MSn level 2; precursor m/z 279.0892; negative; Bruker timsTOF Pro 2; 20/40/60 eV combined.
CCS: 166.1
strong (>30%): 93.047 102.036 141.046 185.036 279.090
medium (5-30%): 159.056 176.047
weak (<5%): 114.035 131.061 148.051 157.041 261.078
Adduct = [M-H]-
Formula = C15H12N4O2
Smiles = c1cc(C(=O)NCC(=O)Nc2cccnc2)ccc1C#N
Name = 2-[(4-cyanophenyl)formamido]-N-(pyridin-3-yl)acetamide
